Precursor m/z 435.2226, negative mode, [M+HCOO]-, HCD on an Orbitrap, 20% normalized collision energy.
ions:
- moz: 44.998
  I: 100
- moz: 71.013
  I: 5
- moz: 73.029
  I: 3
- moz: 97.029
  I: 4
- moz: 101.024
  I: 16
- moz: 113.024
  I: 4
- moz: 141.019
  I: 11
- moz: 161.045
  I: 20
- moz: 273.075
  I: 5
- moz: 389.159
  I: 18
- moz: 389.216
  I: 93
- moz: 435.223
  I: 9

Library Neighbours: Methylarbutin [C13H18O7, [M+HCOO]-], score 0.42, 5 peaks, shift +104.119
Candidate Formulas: C23H32ClFN2 (+1.5 ppm), C19H34O8 (-2.5 ppm), C17H34ClF3N2O2 (-4.3 ppm), C15H30N6O6 (+4.4 ppm), C13H32F2N6O3S (+4.9 ppm); 28 CHNOPSFCl formulas within 5 ppm
Formula: C19H34O8
Fragments: 389.216 C19H33O8-; 161.045 C6H9O5-; 141.019 C6H5O4-; 113.024 C5H5O3-; 101.024 C4H5O3-; 97.029 C5H5O2-; 71.013 C3H3O2-; 44.998 CHO2-
Diagnostic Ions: 113.024 = hexuronic-acid or hexose ring fragment
Groups: alcohol, glycoside
Smiles: CC(O)C=CC1C(C)C(OC2OC(CO)C(O)C(O)C2O)C(O)CC1(C)C
